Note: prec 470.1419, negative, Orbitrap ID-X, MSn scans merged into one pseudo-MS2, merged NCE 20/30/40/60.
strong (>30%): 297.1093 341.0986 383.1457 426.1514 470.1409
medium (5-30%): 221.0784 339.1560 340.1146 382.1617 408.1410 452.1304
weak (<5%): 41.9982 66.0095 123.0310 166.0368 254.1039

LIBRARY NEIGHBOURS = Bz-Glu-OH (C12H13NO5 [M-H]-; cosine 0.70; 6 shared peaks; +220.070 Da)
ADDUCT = [M-H]-
FORMULA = C20H21N7O7
PRECURSOR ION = C20H20N7O7-
FRAGMENTS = 452.1304 C20H18N7O6-, 426.1514 C19H20N7O5-, 383.1457 C18H19N6O4-, 382.1617 C18H20N7O3-, 341.0986 C15H13N6O4-
NEUTRAL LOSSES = H2O (water) to 452.1304, CO2 (carbon dioxide) to 426.1514, C5H7NO3 (pyroglutamic acid) to 341.0986
SMILES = Nc1nc(=O)c2c([nH]1)NCC1CN(c3ccc(C(=O)NC(CCC(=O)O)C(=O)O)cc3)C(=O)N21
